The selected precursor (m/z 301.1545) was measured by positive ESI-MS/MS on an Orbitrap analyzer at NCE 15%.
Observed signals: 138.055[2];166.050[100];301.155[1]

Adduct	[M+H]+
Formula	C17H20N2O3
Fragments	166.050 C8H8NO3+
